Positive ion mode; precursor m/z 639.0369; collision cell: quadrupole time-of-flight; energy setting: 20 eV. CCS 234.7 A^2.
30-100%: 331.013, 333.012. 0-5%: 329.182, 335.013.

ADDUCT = [2M+Na]+
NEUTRAL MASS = 308.0232
FORMULA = C13H10Cl2N4O
PRECURSOR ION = C26H20Cl4N8NaO2+
